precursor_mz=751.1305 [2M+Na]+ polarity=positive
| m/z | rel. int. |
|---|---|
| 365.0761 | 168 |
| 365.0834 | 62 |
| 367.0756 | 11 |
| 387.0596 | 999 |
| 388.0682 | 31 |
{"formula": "C14H15F3N2O4S", "precursor_ion": "C28H30F6N4NaO8S2+", "rdbe": "7", "instrument": "Bruker timsTOF Pro 2", "collision_energy": "20 eV", "ccs": "260.2"}
